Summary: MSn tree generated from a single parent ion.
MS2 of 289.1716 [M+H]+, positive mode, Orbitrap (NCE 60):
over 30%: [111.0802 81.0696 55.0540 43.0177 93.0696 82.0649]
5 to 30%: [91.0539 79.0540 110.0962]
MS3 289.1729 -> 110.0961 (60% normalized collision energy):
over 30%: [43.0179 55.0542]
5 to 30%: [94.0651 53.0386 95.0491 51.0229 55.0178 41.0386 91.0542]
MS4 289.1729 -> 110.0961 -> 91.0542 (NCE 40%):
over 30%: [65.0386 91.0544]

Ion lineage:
C14H23F2N2O2+ -(C7H11F2NO2)-> C7H12N+ -(H5N)-> C7H7+
Write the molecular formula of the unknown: C14H22F2N2O2. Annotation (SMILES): O=C(NC1CCC(F)(F)CC1)NC1CC12CCOCC2.
